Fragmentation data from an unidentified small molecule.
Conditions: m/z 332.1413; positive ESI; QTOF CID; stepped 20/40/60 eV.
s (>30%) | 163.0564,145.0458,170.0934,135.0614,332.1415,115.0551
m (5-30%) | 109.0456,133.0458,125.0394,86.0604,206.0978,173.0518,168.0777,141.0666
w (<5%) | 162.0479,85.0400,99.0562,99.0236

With [M+H]+ as the ion type, we get M = 332.1413 - 1.0073 = 331.1340.
Taking C17H18FN3O3 from the 56 candidates at 10 ppm (+2.4 ppm error, RDBE 10).
Breaking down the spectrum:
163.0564 C10H8FO+, loss of C7H11N3O2
145.0458 C10H6F+, loss of C7H13N3O3
135.0614 C9H8F+, loss of C8H11N3O3
133.0458 C9H6F+, loss of C8H13N3O3
109.0456 C7H6F+, loss of C10H13N3O3; fluorobenzyl
These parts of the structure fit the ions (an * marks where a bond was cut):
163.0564 *C(=O)C1CC1c1ccccc1F
135.0614 *C1CC1c1ccccc1F
133.0458 *C1CC1c1ccccc1F
109.0456 *C(*)c1ccccc1F
Candidate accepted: Cc1nnc(C2CN(C(=O)C3CC3c3ccccc3F)CCO2)o1, C17H18FN3O3.
